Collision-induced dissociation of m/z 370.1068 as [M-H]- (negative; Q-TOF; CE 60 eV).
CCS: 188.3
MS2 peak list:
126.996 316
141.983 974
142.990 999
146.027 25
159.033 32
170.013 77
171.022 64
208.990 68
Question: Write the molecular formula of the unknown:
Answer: C17H22ClNO6
Question: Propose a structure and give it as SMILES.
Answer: CCCOc1c(Cl)cc(C(=O)N2CCOCC2C(=O)O)cc1OCC
